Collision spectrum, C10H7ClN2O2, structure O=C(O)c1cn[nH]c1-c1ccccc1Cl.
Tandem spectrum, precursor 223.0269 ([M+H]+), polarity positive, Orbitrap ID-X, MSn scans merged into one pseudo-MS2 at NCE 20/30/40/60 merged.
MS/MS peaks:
75.0229 7
89.0385 10
116.0495 9
117.0573 13
122.9996 15
125.0152 4
129.0101 9
138.0105 6
139.0058 10
149.0153 7
150.0105 21
152.0261 7
178.0055 29
179.0371 26
205.0163 100
223.0268 80
